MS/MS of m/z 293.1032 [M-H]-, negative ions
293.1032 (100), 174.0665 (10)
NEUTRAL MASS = 294.1117
CANDIDATE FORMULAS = C13H18ClF3N2 (-2.0 ppm), C16H22OS2 (-2.5 ppm), C10H19ClN4O4 (+3.4 ppm), C12H19FO7 (-3.4 ppm), C16H14N4O2 (-4.1 ppm); 16 CHNOPSFCl formulas within 5 ppm
FORMULA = C16H14N4O2
NAME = DMT1 blocker 1
SMILES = Cc1[nH]n(-c2ccccn2)c(=O)c1C(=O)Nc1ccccc1
INSTRUMENT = Orbitrap ID-X
COLLISION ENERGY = NCE 20
